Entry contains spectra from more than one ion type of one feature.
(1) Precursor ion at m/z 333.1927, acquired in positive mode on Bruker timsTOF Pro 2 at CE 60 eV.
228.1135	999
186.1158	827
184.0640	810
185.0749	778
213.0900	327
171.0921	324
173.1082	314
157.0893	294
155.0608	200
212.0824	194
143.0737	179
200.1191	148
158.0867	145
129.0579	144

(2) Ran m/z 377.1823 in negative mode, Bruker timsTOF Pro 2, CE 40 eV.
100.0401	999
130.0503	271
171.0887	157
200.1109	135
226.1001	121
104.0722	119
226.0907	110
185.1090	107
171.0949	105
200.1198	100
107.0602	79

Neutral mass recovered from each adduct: 332.1854 from 333.1927 as [M+H]+; 332.1841 from 377.1823 as [M+HCOO]-.
Q: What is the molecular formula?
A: C17H24N4O3
Q: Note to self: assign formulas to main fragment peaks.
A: from the [M+H]+ precursor, 228.1135 C13H14N3O+; 186.1158 C12H14N2+; 184.0640 C11H8N2O+; 173.1082 C11H13N2+; 171.0921 C11H11N2+
Q: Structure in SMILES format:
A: CN(C)c1cc(CNC(=O)NC(C)(CO)CO)c2ccccc2n1
